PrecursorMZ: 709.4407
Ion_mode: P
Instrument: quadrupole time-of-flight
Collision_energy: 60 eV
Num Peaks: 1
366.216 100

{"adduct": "[2M+Na]+", "formula": "C20H29N3O2"}
